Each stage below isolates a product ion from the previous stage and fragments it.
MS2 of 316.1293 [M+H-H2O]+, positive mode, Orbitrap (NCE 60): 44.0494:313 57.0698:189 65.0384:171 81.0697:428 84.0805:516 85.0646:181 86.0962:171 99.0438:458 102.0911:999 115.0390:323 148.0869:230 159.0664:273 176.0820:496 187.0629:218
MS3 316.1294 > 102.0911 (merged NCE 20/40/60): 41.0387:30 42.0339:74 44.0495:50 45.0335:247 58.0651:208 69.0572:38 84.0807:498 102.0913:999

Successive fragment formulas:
C16H18N3O4+ -(C11H6N2O3)-> C5H12NO+
Formula	C16H19N3O5
Smiles	COC1=Cc2c(nc3n(c2=O)C(C)C(=O)NC3(O)C(C)C)OC=C1
